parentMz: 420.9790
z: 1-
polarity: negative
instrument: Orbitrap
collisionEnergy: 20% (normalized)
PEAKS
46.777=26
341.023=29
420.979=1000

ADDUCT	[M-H]-
NEUTRAL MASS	421.9879
CANDIDATE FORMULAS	C16H10N2O8S2 (-3.7 ppm), C10H13F6O5PS2 (+3.9 ppm), C19H6N2O8S (+4.2 ppm); 144 CHNOPSFCl formulas within 5 ppm
FORMULA	C16H10N2O8S2
PRECURSOR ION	C16H9N2O8S2-
RDBE	13
GROUPS	ketone, sulfonic acid, benzene ring, indole
NAME	Indigotindisulfonic acid
SMILES	O=C1C(c2[nH]c3ccc(S(=O)(=O)O)cc3c2O)=Nc2ccc(S(=O)(=O)O)cc21
